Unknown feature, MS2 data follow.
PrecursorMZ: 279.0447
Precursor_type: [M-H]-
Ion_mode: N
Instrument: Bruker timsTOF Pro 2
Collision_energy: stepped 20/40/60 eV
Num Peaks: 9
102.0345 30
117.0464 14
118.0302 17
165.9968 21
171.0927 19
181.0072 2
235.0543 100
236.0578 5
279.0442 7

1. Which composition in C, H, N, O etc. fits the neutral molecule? C12H12N2O4S
2. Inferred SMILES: N#Cc1ccc(S(=O)(=O)N2CCC(C(=O)O)C2)cc1
3. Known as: 1-(4-cyanobenzenesulfonyl)pyrrolidine-3-carboxylic acid
